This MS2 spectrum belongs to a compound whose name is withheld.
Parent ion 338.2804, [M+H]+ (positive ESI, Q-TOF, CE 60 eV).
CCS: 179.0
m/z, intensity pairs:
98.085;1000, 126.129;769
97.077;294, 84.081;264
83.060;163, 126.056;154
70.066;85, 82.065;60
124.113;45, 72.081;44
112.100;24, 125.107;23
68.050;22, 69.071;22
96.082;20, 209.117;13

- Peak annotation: 126.129 C8H16N+, 126.056 C6H8NO2+, 98.085 C5H10N2+, 97.077 C5H9N2+, 84.081 C5H10N+, 83.060 C4H7N2+, 82.065 C5H8N+, 70.066 C4H8N+
- Mass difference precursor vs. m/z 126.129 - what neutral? C11H20N2O2
- So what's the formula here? C19H35N3O2
- What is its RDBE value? 4
- Structure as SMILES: CCCN1CCC(N2CCN(C(=O)CC3(O)CCCC3)CC2)CC1
